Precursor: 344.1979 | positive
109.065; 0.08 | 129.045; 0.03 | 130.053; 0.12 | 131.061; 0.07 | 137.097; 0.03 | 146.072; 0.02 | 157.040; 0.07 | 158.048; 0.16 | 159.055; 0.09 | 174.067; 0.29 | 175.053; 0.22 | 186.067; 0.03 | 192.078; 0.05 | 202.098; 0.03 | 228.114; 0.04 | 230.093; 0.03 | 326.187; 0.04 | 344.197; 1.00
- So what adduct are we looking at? [M+H]+
- Give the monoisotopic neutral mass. 343.1896
- What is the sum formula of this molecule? C19H25N3O3
- Give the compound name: 2-(hydroxymethyl)-N-{1-oxaspiro[5.5]undecan-4-yl}-1H-1,3-benzodiazole-5-carboxamide
- In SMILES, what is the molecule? O=C(NC1CCOC2(CCCCC2)C1)c1ccc2[nH]c(CO)nc2c1
- MS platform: Bruker timsTOF Pro 2
- Which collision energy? 20/40/60 eV combined
- CCS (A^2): 201.4
